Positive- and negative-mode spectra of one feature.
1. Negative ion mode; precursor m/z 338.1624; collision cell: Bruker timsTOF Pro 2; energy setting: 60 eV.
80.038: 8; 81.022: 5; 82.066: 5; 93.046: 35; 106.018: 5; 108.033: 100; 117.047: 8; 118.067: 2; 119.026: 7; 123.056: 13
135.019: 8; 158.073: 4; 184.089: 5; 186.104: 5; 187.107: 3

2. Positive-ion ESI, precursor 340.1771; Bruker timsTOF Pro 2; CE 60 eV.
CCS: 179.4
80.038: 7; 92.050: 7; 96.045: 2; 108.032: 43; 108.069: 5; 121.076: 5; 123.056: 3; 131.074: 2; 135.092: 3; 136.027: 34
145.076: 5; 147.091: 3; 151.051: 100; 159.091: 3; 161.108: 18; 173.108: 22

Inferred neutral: 339.1697 from 338.1624 as [M-H]-, 339.1698 from 340.1771 as [M+H]+
Q: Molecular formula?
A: C18H21N5O2
Q: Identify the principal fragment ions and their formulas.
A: from the [M+H]+ precursor, 173.108 C11H13N2+, 161.108 C10H13N2+, 151.051 C7H7N2O2+, 92.050 C6H6N+, 80.038 C4H4N2+
Q: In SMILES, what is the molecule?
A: COc1cncc(NC(=O)N2Cc3cccnc3N3CCCC3C2)c1
